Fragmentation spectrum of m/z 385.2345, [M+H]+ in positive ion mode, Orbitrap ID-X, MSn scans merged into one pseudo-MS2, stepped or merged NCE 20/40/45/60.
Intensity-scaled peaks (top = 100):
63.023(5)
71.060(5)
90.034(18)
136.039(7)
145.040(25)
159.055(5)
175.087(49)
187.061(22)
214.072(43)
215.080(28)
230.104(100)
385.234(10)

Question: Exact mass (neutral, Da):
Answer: 384.2274
Question: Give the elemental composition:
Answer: C20H28N6O2
Question: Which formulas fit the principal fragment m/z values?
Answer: 230.104 C11H12N5O+, 214.072 C10H8N5O+, 175.087 C10H11N2O+
Question: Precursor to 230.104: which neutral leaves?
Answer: C9H17NO
Question: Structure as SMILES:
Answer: CN(C)c1ncn(-c2cccc(NC(=O)N3CCC(C4CCOCC4)C3)c2)n1
